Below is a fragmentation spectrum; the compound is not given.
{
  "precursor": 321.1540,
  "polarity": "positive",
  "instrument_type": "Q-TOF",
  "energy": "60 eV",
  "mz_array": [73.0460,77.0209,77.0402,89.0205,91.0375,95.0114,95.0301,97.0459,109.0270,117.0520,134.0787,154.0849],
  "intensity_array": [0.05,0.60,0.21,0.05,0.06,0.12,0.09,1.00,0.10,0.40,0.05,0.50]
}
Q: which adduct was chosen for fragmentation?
[M+H]+
Based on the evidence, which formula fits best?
C13H19F3N4O2
Compound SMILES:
Cc1noc(CCCNC(=O)N2CCCC(C(F)(F)F)C2)n1
